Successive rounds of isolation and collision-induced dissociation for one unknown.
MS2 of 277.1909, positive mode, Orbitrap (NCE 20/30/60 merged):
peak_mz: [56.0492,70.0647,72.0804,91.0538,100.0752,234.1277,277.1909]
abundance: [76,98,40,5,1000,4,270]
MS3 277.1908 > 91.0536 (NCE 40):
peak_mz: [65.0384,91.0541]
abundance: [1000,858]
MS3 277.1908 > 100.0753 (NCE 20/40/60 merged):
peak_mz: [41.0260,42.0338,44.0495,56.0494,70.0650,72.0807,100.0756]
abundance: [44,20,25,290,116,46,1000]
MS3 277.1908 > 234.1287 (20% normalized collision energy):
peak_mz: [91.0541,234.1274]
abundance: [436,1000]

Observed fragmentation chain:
C16H25N2O2+ -(C9H18N2O2)-> C7H7+
C16H25N2O2+ -(C11H15NO)-> C5H10NO+
Question: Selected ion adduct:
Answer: [M+H]+
Question: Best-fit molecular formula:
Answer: C16H24N2O2
Question: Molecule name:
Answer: Molindone
Question: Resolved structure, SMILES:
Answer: CCc1c(C)[nH]c2c1C(=O)C(CN1CCOCC1)CC2
